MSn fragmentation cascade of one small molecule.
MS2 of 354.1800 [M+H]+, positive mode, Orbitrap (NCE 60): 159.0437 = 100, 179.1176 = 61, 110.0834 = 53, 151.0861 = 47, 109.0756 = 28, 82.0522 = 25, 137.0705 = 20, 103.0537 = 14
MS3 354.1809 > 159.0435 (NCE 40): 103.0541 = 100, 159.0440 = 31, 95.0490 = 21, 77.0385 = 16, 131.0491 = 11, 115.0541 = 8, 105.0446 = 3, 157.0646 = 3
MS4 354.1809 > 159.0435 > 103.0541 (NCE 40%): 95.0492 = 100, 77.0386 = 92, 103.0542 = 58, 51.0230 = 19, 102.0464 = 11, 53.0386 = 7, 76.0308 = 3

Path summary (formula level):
C20H24N3O3+ -(C10H17N3O)-> C10H7O2+ -(C2O2)-> C8H7+
FORMULA: C20H23N3O3
SMILES: c12ccccc1oc(C(=O)NC1CCCOC1c1nccn1CC)c2C
